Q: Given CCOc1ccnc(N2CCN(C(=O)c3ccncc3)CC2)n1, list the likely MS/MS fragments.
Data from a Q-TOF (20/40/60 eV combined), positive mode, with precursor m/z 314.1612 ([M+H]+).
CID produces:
78.034=38 [C5H4N+]|95.024=3 [C4H3N2O+]|106.029=49 [C6H4NO+]|136.051=3 [C6H6N3O+]|138.067=9 [C6H8N3O+]|149.072=12 [C8H9N2O+]|166.098=3 [C8H12N3O+]|175.087=3 [C10H11N2O+]|179.094=4 [C8H11N4O+]|286.130=19 [C14H16N5O2+]|314.162=100 [C16H20N5O2+]
CCS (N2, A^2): 175.2
